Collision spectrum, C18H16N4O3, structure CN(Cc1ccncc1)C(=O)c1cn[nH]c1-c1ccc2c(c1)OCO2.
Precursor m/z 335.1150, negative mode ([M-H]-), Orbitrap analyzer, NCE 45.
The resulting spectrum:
214.061,100 <C11H8N3O2->;185.035,97 <C10H5N2O2->;307.119,55 <C17H15N4O2->;158.048,30 <C9H6N2O->;242.056,26 <C12H8N3O3->;186.043,24 <C10H6N2O2->;130.042,21;118.029,15 <C7H4NO->;306.112,14 <C17H14N4O2->;159.056,13 <C9H7N2O->;335.114,12 <C18H15N4O3->;147.045,11
